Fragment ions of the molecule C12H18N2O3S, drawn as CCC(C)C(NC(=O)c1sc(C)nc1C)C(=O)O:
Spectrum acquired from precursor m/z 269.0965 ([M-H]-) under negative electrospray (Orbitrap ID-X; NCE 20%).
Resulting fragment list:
abundant [>30%]:
112.0217 [C5H6NS-]; 269.0945 [C12H17N2O3S-]
less abundant [5-30%]:
70.9953; 156.0653 [C7H10NO3-]; 225.1051 [C11H17N2OS-]
low abundance [<5%]:
156.0112
